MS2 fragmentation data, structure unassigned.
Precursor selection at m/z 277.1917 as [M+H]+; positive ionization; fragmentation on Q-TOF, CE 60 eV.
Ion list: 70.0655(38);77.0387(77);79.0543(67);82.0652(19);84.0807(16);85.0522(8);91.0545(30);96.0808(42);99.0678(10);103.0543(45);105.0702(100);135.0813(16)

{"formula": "C16H24N2O2", "smiles": "N1(C)CCCN(C(=O)COc2cc(C)ccc2C)CC1"}
